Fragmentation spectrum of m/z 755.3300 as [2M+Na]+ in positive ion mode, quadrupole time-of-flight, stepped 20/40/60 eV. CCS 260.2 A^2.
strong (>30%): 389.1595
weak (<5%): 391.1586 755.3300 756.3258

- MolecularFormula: C20H22N4O3
